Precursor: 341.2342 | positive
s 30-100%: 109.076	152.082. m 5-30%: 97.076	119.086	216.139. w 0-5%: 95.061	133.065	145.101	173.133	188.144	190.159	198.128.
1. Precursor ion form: [M+H]+
2. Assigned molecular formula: C20H28N4O
3. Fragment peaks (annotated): 216.139 C14H18NO+; 152.082 C7H10N3O+; 109.076 C6H9N2+
4. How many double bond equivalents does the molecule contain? 9
5. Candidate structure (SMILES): CCc1ccc(C2CCCN(C(=O)NCc3cc(C)nn3C)C2)cc1
6. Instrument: Bruker timsTOF Pro 2
7. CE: 40 eV
8. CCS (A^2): 191.6
